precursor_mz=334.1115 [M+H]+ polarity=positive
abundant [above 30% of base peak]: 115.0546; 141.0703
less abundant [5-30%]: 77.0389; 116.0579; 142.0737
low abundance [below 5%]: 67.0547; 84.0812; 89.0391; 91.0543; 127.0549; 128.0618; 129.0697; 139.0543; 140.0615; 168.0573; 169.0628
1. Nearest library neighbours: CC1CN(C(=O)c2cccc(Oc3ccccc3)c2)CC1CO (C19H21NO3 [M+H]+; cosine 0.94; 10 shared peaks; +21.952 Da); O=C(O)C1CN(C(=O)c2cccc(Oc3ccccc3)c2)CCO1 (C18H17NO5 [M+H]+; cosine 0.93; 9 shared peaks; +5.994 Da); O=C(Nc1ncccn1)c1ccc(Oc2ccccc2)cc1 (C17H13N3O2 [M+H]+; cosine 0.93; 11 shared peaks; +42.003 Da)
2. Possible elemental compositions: C17H19NO4S (+2.2 ppm), C9H15F4N5O4 (-5.4 ppm), C8H18F3N7S2 (+7.5 ppm), C13H12F5N5 (+8.8 ppm); 68 CHNOPSFCl formulas within 10 ppm
3. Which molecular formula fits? C17H19NO4S
4. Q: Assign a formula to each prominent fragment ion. 168.0573 C12H8O+; 141.0703 C11H9+; 77.0389 C6H5+
5. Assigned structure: O=S(=O)(NCC1CCCO1)c1ccc(Oc2ccccc2)cc1
6. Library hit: N-[(oxolan-2-yl)methyl]-4-phenoxybenzene-1-sulfonamide
7. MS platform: Bruker timsTOF Pro 2
8. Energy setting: 60 eV
9. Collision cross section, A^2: 180.6
